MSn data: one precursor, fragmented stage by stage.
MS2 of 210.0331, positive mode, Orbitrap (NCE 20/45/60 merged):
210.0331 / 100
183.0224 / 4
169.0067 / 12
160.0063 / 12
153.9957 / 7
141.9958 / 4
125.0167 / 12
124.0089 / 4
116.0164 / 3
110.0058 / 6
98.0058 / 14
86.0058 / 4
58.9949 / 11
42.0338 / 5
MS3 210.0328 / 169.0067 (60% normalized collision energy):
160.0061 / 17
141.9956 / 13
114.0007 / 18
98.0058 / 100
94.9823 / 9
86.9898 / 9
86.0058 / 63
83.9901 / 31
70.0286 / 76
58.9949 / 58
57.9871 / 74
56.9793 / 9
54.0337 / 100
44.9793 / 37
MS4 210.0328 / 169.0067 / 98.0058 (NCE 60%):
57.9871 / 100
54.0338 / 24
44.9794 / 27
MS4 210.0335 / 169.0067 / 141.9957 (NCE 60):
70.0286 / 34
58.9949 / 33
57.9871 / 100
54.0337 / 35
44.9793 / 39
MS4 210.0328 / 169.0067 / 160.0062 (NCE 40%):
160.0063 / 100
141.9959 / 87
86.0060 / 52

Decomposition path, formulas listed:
C8H8N3O2S+, minus C2H3N gives C6H5N2O2S+, minus CHN gives C5H4NO2S+
adduct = [M+H]+
formula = C8H7N3O2S
smiles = Cn1cc(-c2ncc(C(=O)O)s2)cn1
